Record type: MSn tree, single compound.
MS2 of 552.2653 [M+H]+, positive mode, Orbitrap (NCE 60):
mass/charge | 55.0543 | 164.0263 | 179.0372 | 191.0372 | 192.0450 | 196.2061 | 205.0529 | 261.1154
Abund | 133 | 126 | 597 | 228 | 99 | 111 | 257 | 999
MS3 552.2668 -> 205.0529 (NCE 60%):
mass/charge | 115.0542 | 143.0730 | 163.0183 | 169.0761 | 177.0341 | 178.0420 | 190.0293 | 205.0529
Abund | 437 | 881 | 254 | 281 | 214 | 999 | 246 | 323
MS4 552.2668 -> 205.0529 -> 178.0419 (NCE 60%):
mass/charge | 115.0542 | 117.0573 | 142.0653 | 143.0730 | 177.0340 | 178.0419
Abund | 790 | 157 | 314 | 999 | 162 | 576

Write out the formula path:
C31H40Cl2N5+ -(C20H30ClN3)-> C11H10ClN2+ -(CHN)-> C10H9ClN+
Question: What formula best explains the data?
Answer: C31H39Cl2N5
Question: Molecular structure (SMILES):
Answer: CN(CCCCCCNc1ccnc2cc(Cl)ccc12)CCCCCCNc1ccnc2cc(Cl)ccc12
